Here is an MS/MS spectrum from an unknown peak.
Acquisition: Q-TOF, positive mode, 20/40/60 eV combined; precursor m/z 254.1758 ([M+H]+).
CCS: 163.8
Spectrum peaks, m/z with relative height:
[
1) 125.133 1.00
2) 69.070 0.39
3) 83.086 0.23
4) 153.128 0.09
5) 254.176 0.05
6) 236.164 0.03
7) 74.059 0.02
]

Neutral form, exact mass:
253.1678
What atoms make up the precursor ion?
C14H24NO3+
Annotate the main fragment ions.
236.164 C14H22NO2+, 153.128 C10H17O+, 125.133 C9H17+, 83.086 C6H11+, 69.070 C5H9+
m/z 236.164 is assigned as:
C14H22NO2+
Parent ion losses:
H2O (water) to 236.164
Composition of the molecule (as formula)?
C14H23NO3
How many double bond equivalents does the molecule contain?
4
Present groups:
lactone, amide
SMILES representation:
CC1CC(C(=O)NC2CCOC2=O)CC(C)(C)C1
